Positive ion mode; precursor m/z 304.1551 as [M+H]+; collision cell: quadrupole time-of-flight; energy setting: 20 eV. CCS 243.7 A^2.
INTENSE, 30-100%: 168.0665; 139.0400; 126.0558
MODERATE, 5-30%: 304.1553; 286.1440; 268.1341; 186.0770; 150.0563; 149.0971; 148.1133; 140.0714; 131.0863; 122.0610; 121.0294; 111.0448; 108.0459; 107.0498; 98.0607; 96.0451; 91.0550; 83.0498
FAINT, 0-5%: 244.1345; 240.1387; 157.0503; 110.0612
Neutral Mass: 303.1471
Precursor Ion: C17H22NO4+
Fragments: 168.0665 C8H10NO3+, 150.0563 C8H8NO2+, 139.0400 C7H7O3+, 131.0863 C10H11+, 126.0558 C6H8NO2+
Diagnostic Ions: 91.0550 = benzyl/tropylium
Formula: C17H21NO4
Rdbe: 8
Groups: amide, alcohol, benzene ring
Smiles: CC1CN(C(=O)C2=CC(O)C(O)C(O)C2)C1c1ccccc1
